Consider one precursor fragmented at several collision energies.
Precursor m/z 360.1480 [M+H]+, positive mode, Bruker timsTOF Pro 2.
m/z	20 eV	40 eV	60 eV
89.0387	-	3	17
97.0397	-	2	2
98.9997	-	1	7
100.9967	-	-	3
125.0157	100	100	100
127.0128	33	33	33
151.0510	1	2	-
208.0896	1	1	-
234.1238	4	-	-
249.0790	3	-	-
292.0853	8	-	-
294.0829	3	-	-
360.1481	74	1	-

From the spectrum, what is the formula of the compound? C19H22ClN3O2
Structure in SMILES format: CCn1nc(C(=O)N(Cc2ccccc2Cl)C2CCCC2)ccc1=O
